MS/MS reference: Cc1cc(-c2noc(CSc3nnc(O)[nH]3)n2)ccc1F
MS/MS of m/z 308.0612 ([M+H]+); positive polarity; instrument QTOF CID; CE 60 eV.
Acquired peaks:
ms2 <- data.frame(moz = c(70.9959, 72.0037, 83.0297, 84.0331, 84.9860, 85.0113, 86.0357, 89.0393, 95.0291, 100.9814, 109.0457, 111.9968, 112.0221, 130.0083, 136.0435, 149.0498),
  rel_int = c(14, 7, 25, 13, 74, 10, 39, 8, 8, 59, 100, 50, 89, 12, 13, 7),
  label = c(NA, NA, NA, NA, "C2HN2S+", NA, "C2H4N3O+", NA, "C6H4F+", "C2HN2OS+", "C7H6F+", "C3H2N3S+", NA, NA, NA, NA))
Ion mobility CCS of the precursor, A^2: 227.6
